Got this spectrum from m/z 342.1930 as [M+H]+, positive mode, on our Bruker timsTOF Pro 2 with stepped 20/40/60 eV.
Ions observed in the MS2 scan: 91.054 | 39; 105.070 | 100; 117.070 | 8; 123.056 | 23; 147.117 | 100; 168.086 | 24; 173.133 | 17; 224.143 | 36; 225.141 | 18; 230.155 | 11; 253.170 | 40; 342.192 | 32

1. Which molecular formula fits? C18H23N5O2
2. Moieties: amide; benzene ring
3. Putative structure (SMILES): CC(C)Cc1ccc(CC(=O)N2CC(n3cc(C(N)=O)nn3)C2)cc1
4. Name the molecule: 1-(1-{2-[4-(2-methylpropyl)phenyl]acetyl}azetidin-3-yl)-1H-1,2,3-triazole-4-carboxamide
